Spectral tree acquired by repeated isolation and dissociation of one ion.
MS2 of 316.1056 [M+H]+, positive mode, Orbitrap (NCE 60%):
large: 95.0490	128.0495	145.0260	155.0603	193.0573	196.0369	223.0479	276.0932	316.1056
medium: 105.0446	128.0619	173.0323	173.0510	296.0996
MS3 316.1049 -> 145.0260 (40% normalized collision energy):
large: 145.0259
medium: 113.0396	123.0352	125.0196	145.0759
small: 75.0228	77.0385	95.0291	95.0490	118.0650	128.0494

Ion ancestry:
C17H13F3N3+ -(C10H9N3)-> C7H4F3+
From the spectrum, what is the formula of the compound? C17H12F3N3. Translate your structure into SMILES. FC(F)(F)c1cccc(Nc2ccc(-c3ccccc3)nn2)c1.
